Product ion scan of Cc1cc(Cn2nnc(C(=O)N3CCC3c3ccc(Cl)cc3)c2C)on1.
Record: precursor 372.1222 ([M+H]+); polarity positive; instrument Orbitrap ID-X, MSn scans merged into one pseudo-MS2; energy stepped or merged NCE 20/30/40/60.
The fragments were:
peak 151.0309 100 (C9H8Cl+), peak 116.0620 70 (C9H8+), peak 115.0542 69 (C9H7+), peak 96.0443 51 (C5H6NO+), peak 223.0827 33, peak 234.0987 23 (C10H12N5O2+), peak 89.0386 12 (C7H5+), peak 137.0709 10, peak 65.0385 8, peak 68.0494 8 (C4H6N+), peak 63.0229 7, peak 66.0463 3, peak 133.0648 3, peak 42.0338 3 (C2H4N+), peak 125.0152 2 (C7H6Cl+)
